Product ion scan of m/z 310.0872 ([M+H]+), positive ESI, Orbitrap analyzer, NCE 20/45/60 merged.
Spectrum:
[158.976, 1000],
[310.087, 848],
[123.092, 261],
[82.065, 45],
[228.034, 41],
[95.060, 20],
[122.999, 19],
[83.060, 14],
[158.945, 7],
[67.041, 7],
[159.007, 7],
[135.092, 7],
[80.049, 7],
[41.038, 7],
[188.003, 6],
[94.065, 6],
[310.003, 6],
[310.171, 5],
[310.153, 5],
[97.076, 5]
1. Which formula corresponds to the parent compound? C15H17Cl2N3
2. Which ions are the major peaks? 228.034 C11H12Cl2N+; 158.976 C7H5Cl2+; 123.092 C7H11N2+; 82.065 C5H8N+
3. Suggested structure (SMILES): Cc1nccn1CC1CN(Cc2ccc(Cl)cc2Cl)C1
